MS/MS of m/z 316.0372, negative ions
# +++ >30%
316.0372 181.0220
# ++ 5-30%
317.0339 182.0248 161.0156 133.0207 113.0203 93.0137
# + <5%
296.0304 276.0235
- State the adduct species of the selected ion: [M-H]-
- Which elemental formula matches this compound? C15H9F2N3OS
- Identify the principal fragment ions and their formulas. 296.0304 C15H7FN3OS-, 276.0235 C15H6N3OS-, 113.0203 C6H3F2-, 93.0137 C6H2F-
- Which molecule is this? 2,4-difluoro-N-(3-phenyl-1,2,4-thiadiazol-5-yl)benzamide
- Suggested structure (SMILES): O=C(Nc1nc(-c2ccccc2)ns1)c1ccc(F)cc1F
- MS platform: Bruker timsTOF Pro 2
- Which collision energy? 20/40/60 eV combined
- Collision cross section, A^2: 169.3
